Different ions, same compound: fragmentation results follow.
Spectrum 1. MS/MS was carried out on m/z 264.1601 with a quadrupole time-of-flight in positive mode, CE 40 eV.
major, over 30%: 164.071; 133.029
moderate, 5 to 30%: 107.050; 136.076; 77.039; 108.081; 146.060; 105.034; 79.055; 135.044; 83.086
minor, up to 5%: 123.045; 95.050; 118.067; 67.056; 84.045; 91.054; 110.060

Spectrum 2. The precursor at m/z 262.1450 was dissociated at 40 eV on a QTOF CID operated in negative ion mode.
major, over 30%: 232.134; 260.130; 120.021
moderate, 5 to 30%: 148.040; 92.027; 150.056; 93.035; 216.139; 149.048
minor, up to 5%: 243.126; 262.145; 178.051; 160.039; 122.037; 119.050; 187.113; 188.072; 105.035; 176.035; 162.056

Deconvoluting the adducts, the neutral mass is 263.1528 from 264.1601 as [M+H]+, 263.1523 from 262.1450 as [M-H]-.
formula: C15H21NO3
fragments: from the [M-H]- precursor, 232.134 C14H18NO2-, 150.056 C8H8NO2-, 148.040 C8H6NO2-, 120.021 C7H4O2-, 92.027 C6H4O-
smiles: c1cc(O)c(CO)cc1C(=O)N(C)C1CCCCC1
